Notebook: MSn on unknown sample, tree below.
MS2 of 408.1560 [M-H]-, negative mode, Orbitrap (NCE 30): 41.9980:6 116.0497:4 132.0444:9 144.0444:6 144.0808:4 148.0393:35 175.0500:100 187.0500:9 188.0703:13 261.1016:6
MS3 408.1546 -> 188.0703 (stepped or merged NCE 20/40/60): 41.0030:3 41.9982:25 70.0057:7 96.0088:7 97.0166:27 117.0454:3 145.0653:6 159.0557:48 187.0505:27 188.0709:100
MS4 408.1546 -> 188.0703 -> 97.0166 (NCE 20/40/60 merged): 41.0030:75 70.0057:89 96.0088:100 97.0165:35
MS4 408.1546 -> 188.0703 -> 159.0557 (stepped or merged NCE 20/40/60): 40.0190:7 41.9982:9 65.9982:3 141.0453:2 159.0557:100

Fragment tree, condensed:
C22H22N3O5- -(C11H12N2O3)-> C11H10NO2- -(C7H7)-> C4H3NO2-
Q: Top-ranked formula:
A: C22H23N3O5
Q: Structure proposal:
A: c12ccccc1C(=O)NC(CCC(=O)NC(Cc1ccccc1)C(=O)OC)C(=O)N2
